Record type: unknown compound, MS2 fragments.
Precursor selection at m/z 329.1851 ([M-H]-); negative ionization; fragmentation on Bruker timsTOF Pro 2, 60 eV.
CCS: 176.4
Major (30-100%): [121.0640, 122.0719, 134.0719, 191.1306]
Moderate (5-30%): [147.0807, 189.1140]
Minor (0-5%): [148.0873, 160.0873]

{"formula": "C15H22N8O", "smiles": "Cn1cnc(CNC(=O)N2CCCC(c3n[nH]c(C4CC4)n3)C2)n1"}
